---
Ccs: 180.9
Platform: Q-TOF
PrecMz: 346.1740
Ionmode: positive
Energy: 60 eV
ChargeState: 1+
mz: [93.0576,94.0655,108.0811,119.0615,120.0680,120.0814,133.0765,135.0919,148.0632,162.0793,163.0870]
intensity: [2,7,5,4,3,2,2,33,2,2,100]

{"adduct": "[M+H]+", "precursor_ion": "C16H23F3N3O2+", "formula": "C16H22F3N3O2", "rdbe": "6", "smiles": "FC(F)(F)C1(OC)CCN(C(=O)Nc2c(C)cc(C)nc2C)CC1"}
